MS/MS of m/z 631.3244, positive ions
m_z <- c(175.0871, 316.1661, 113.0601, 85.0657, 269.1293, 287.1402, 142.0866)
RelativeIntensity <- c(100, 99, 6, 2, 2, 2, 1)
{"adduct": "[2M+H]+", "formula": "C17H21N3O3", "fragments": "316.1661 C17H22N3O3+; 175.0871 C10H11N2O+; 113.0601 C6H9O2+", "rdbe": "9", "groups": "amide; primary amine; benzene ring", "smiles": "Cc1cnc(-c2cccc(NC(=O)C3(CN)CCCOC3)c2)o1", "name": "3-(aminomethyl)-N-[3-(5-methyl-1,3-oxazol-2-yl)phenyl]oxane-3-carboxamide", "instrument": "Bruker timsTOF Pro 2", "collision_energy": "stepped 20/40/60 eV", "ccs": "257.1"}
